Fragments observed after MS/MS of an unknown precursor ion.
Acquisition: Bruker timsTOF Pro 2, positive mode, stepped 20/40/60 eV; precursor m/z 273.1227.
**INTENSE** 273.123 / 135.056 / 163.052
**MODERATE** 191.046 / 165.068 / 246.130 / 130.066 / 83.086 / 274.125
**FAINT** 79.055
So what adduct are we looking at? [M+H-NH3]+. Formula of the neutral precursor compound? C15H19N3O3. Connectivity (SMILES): NC1CCCC(C(=O)Nc2ccc3c(c2)OCC(=O)N3)C1.
